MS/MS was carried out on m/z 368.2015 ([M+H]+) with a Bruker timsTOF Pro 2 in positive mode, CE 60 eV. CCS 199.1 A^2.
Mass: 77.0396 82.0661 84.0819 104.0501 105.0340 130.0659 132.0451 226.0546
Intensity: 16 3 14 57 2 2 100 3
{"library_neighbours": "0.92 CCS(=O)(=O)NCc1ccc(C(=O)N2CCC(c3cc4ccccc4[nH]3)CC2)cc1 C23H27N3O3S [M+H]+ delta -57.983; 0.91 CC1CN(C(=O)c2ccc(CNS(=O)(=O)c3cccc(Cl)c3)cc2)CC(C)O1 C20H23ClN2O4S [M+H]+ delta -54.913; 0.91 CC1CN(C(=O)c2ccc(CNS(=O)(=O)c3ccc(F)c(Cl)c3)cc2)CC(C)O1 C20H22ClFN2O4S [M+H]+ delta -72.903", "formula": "C18H29N3O3S", "diagnostic_ions": "105.0340 = benzoyl; 77.0396 = phenyl", "smiles": "CCS(=O)(=O)NCc1ccc(C(=O)NC2CN(C(C)C)CC2C)cc1"}
